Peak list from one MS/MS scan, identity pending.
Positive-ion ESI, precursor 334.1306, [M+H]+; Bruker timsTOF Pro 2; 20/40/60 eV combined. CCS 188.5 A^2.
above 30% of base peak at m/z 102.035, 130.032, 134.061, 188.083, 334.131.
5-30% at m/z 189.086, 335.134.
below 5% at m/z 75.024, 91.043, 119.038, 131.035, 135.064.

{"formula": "C18H15N5O2", "smiles": "COc1ccc(-c2nc(CNC(=O)c3ccc(C#N)cc3)n[nH]2)cc1"}
